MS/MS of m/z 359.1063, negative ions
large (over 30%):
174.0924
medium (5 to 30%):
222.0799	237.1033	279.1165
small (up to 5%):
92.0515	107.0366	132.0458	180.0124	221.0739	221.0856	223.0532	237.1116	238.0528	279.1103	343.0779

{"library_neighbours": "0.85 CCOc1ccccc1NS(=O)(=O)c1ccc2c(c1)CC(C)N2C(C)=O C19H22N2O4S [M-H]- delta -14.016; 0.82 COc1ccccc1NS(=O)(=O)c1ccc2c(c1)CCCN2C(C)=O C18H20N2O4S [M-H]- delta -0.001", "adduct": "[M-H]-", "neutral_mass": "360.1144", "formula": "C18H20N2O4S", "fragments": "174.0924 C11H12NO-", "rdbe": "10", "smiles": "COc1ccccc1NS(=O)(=O)c1ccc2c(c1)CC(C)N2C(C)=O", "name": "1-acetyl-N-(2-methoxyphenyl)-2-methyl-2,3-dihydro-1H-indole-5-sulfonamide", "instrument": "Bruker timsTOF Pro 2", "collision_energy": "60 eV", "ccs": "186.5"}
